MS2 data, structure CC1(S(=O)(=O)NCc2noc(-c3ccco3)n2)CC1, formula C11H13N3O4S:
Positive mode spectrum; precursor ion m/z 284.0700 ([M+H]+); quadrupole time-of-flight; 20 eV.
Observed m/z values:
mz:
82.0661, 84.0817, 95.0137, 119.0167, 137.0353, 148.0432, 165.0537, 284.0708
Abundance:
5, 14, 13, 3, 8, 100, 8, 18
